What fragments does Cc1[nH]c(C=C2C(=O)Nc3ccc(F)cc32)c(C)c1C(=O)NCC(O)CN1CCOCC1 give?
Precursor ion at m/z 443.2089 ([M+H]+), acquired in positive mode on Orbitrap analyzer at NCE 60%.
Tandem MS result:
{"peak_list": [[100.076,47,"C5H10NO+"],[126.091,26,"C7H12NO+"],[144.102,113,"C7H14NO2+"],[161.129,39,"C7H17N2O2+"],[189.046,67],[200.087,23],[210.072,48,"C14H9FN+"],[214.067,92],[227.098,60,"C14H12FN2+"],[228.082,24],[237.083,44,"C15H10FN2+"],[238.067,285,"C15H9FNO+"],[240.070,39,"C14H9FN2O+"],[255.093,268,"C15H12FN2O+"],[283.089,999,"C16H12FN2O2+"]]}
